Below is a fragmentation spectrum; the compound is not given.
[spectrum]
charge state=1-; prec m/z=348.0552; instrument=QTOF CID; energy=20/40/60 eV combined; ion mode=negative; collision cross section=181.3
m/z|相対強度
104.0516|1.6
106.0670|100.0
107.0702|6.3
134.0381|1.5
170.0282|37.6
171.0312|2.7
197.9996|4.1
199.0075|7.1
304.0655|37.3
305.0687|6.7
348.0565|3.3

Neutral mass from [M-H]-: 348.0552 + 1.0073 = 349.0625 Da.
Filtering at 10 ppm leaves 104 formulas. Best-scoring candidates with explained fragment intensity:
C16H15NO6S +1.3 ppm, 97%
C18H12N3O3P +2.4 ppm, 97%
C17H11N5O2S -2.5 ppm, 97%
Fragment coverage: C16H15NO6S equals C18H12N3O3P. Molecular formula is C16H15NO6S (+1.3 ppm, RDBE 10).
Fragment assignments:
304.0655 C15H14NO4S-, loss of carbon dioxide (CO2)
199.0075 C8H7O4S-, loss of C8H7NO2
170.0282 C7H8NO2S-, loss of C9H6O4
106.0670 C7H8N-, loss of C9H6O6S
Match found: C16H15NO6S / Cc1ccc(NS(=O)(=O)c2cc3c(c(C(=O)O)c2)OCCO3)cc1
